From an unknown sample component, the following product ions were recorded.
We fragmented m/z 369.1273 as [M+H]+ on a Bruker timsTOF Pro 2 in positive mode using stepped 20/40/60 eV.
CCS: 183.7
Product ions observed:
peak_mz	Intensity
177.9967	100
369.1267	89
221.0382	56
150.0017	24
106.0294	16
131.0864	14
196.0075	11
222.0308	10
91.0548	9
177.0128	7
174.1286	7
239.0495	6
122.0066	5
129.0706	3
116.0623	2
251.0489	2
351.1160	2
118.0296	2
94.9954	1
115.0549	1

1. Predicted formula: C20H20N2O3S
2. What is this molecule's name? 4-[2-(furan-3-yl)-1,3-thiazole-4-carbonyl]-2-(2-phenylethyl)morpholine
3. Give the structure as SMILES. c1ccccc1CCC1CN(C(=O)c2csc(-c3ccoc3)n2)CCO1
